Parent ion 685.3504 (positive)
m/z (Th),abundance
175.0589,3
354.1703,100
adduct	[2M+Na]+
formula	C17H22FN5O
precursor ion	C34H44F2N10NaO2+
fragments	354.1703 C17H22FN5NaO+; 175.0589 C6H8N4NaO+
name	N-[(1-ethyl-1H-1,2,3-triazol-4-yl)methyl]-2-(3-fluorophenyl)-4-methylpyrrolidine-1-carboxamide
smiles	CCn1cc(CNC(=O)N2CC(C)CC2c2cccc(F)c2)nn1
instrument	Bruker timsTOF Pro 2
collision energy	40 eV
ccs	254.0
